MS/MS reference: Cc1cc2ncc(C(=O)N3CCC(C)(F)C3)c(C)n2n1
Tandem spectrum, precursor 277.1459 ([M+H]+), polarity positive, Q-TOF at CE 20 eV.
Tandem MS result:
- abundant (>30%): 104.0878 174.0669 277.1469
- less abundant (5-30%): 176.0826
- low abundance (<5%): 84.0818
